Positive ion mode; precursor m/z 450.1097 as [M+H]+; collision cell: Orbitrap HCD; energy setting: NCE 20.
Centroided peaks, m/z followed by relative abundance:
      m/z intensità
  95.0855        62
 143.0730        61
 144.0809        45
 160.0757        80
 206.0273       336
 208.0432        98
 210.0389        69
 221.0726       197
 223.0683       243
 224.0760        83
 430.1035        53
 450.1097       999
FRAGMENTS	223.0683 C11H9F2N2O+; 208.0432 C10H10NO2S+; 206.0273 C10H8NO2S+
FORMULA	C21H18F3N3O3S
RDBE	13
SMILES	Cc1ccc2ncccc2c1S(=O)(=O)N1CCNC(=O)C1c1ccc(C(F)(F)F)cc1
